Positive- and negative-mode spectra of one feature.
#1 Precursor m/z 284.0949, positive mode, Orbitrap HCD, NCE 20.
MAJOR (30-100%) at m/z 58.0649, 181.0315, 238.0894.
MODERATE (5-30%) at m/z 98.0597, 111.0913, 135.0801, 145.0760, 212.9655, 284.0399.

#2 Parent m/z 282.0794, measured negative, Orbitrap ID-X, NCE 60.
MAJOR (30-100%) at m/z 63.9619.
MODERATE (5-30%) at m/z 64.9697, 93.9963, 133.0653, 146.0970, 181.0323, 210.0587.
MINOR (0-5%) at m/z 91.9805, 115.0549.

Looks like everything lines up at 283.0876 from 284.0949 as [M+H]+; 283.0867 from 282.0794 as [M-H]- neutral.
FORMULA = C13H17NO4S
FRAGMENTS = from the [M+H]+ precursor, 238.0894 C12H16NO2S+, 181.0315 C9H9O2S+, 58.0649 C3H8N+
SMILES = C1CCc2cc(S(=O)(=O)N(C)C(C)C(=O)O)ccc21
